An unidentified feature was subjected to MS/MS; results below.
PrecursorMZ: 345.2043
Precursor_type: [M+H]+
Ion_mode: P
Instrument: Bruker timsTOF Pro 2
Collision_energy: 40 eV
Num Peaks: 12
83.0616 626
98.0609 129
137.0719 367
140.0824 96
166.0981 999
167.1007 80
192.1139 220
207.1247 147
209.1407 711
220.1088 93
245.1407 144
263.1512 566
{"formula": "C17H24N6O2", "smiles": "COc1cc(C)nc(N2CCN(C(=O)CCn3cc(C)cn3)CC2)n1", "name": "1-[4-(4-methoxy-6-methylpyrimidin-2-yl)piperazin-1-yl]-3-(4-methyl-1H-pyrazol-1-yl)propan-1-one"}
